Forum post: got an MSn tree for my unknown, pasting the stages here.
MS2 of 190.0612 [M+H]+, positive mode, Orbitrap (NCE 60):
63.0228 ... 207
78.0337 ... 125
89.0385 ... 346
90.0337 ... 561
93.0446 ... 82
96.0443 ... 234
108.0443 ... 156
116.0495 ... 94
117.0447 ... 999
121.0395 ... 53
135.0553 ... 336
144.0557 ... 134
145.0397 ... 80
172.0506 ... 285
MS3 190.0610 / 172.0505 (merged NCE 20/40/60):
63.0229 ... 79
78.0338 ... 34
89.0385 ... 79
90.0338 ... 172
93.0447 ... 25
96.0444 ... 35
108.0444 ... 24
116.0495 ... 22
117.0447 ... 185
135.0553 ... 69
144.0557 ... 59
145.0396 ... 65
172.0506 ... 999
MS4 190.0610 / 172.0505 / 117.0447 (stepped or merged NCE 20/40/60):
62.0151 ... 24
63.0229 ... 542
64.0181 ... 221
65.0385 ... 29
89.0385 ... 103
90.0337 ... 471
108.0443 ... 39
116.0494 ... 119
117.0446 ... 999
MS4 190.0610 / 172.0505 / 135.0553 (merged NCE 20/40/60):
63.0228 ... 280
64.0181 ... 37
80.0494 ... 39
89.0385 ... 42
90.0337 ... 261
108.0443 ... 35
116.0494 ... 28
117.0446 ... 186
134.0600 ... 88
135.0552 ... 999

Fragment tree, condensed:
C9H8N3O2+, minus H2O gives C9H6N3O+, minus C2HNO gives C7H5N2+
- Molecular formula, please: C9H7N3O2
- Translate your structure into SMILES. n1cccn1-c1ncccc1C(=O)O
